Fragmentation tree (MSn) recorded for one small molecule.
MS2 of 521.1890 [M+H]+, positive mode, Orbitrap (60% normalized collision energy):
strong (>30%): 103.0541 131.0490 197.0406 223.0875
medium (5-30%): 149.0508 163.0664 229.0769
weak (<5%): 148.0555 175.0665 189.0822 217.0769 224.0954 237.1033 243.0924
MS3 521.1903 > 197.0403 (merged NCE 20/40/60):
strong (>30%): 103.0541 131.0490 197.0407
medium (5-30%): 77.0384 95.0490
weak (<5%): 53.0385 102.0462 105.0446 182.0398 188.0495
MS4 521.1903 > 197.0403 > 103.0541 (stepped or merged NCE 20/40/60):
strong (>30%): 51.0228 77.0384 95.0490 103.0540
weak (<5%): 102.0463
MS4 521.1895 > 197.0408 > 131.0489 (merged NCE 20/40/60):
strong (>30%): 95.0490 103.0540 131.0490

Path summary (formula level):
C26H28F3N2O6+ -(C16H21FN2O4)-> C10H7F2O2+ -(C2F2O2)-> C8H7+
C26H28F3N2O6+ -(C16H21FN2O4)-> C10H7F2O2+ -(CF2O)-> C9H7O+
FORMULA: C26H27F3N2O6
CLASS: Indoles and derivatives / N-alkylindoles
SMILES: CC(C)(CO)c1cc2cc(NC(=O)C3(c4ccc5c(c4)OC(F)(F)O5)CC3)c(F)cc2n1CC(O)CO
NAME: Tezacaftor
